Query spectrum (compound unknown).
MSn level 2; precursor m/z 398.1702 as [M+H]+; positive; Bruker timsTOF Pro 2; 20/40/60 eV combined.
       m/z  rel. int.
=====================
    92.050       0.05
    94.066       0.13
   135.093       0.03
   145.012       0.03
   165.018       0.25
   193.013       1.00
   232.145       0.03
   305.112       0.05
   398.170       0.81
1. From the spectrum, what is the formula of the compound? C22H24FN3OS
2. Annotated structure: Cc1c(C(=O)N2CCC(CN(C)Cc3cccnc3)C2)sc2cccc(F)c12
